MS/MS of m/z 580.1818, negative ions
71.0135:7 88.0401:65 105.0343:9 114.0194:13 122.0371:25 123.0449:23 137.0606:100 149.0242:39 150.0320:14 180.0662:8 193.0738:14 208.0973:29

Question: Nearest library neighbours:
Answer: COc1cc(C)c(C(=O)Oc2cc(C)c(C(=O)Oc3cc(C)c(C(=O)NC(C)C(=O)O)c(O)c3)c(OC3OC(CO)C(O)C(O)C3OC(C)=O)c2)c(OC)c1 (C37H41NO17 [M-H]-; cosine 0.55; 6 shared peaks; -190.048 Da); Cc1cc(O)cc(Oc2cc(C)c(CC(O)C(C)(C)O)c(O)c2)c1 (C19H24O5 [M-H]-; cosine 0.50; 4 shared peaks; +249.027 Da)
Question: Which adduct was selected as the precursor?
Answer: [M-H]-
Question: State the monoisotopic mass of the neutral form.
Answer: 581.1897
Question: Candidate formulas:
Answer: C30H31NO11 (-1.1 ppm), C29H29ClF5N3O2 (+3.8 ppm), C30H33FN3O4PS (-3.9 ppm); 299 CHNOPSFCl formulas within 5 ppm
Question: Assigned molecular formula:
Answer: C30H31NO11
Question: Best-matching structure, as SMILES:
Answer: OC(=O)C(C)NC(=O)c1c(C)cc(OC(=O)c2c(C)cc(OC(=O)c3c(C)cc(OC)cc3OC)cc2OC)cc1O
Question: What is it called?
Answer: Amidepsine E
Question: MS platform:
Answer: Orbitrap ID-X
Question: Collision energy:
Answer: NCE 60%
